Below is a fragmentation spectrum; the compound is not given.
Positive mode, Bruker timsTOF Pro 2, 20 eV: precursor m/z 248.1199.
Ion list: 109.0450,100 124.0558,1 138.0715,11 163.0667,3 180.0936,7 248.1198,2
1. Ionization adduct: [M+H]+
2. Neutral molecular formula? C13H14FN3O
3. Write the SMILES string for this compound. Fc1ccc(CNCc2noc(C3CC3)n2)cc1
